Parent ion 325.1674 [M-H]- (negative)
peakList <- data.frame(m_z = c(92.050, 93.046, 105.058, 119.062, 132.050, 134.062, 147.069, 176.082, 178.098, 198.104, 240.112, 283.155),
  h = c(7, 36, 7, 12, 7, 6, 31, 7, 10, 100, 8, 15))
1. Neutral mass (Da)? 326.1743
2. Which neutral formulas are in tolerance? C18H22N4O2 (+1.2 ppm), C12H28Cl2N6 (-1.8 ppm), C14H30O6S (-5.0 ppm), C17H26O6 (+5.3 ppm), C15H32ClO3P (-9.5 ppm); 34 CHNOPSFCl formulas within 10 ppm
3. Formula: C18H22N4O2
4. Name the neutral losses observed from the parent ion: C2H2O (ketene) to 283.155
5. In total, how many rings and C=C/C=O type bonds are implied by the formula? 10
6. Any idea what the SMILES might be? CCCNC(=O)c1ccc(NCc2cccc(NC(C)=O)c2)nc1
7. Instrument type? Bruker timsTOF Pro 2
8. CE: 40 eV
9. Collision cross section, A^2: 176.7
